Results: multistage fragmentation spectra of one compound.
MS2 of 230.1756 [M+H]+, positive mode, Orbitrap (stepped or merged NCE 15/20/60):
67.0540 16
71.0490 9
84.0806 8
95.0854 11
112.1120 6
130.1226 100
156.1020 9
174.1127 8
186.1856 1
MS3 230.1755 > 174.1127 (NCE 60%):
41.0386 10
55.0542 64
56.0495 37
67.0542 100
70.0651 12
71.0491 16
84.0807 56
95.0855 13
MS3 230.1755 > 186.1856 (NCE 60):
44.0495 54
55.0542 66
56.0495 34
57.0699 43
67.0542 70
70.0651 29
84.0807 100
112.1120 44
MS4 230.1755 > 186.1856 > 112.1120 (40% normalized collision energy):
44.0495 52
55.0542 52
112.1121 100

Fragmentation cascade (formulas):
C12H24NO3+ -(C4H8)-> C8H16NO3+
C12H24NO3+ -(CO2)-> C11H24NO+ -(C4H10O)-> C7H14N+
Question: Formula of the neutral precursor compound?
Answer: C12H23NO3
Question: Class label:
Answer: Organoheterocyclic compounds > Piperidines > Piperidinecarboxylic acids and derivatives
Question: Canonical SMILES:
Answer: CCC(C)OC(=O)N1CCCCC1CCO
Question: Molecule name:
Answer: Icaridin
